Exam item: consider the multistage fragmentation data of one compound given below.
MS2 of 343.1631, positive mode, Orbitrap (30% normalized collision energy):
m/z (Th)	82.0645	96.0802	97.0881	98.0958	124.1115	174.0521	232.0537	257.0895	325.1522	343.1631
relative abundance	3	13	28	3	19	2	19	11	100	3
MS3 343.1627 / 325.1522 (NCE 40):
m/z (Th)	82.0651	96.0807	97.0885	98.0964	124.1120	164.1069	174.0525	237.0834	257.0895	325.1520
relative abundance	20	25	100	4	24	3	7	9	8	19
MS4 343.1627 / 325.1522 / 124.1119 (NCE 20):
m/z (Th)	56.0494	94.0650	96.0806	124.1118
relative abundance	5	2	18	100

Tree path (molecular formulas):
C17H22F3N2O2+, minus H2O gives C17H20F3N2O+, minus C9H6F3NO gives C8H14N+
ADDUCT: [M+H]+
FORMULA: C17H21F3N2O2
SMILES: CC1(O)CCCN(C2CCN(c3ccccc3C(F)(F)F)C2=O)C1
